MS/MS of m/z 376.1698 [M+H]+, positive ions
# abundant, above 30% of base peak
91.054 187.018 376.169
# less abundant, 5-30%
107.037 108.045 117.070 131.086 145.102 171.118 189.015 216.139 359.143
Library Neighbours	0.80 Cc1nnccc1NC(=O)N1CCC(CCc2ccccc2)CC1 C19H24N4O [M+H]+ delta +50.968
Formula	C19H25N3O3S
Fragments	216.139 C14H18NO+; 131.086 C10H11+; 117.070 C9H9+; 108.045 C6H6NO+; 91.054 C7H7+
Smiles	Cn1cc(S(N)(=O)=O)cc1C(=O)N1CCC(CCc2ccccc2)CC1
Name	1-methyl-5-[4-(2-phenylethyl)piperidine-1-carbonyl]-1H-pyrrole-3-sulfonamide
Instrument	Bruker timsTOF Pro 2
Collision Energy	stepped 20/40/60 eV
Ccs	199.8
